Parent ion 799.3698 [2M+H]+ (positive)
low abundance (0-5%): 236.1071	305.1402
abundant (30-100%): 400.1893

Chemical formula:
C22H21N7O
Precursor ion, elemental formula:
C44H43N14O2+
Molecular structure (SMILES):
c1ccc(-c2ccc(-n3nnc(C(=O)N4CCn5cnnc5C4C)c3C)cc2)cc1
MS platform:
Bruker timsTOF Pro 2
Which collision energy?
40 eV
Collision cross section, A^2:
289.8
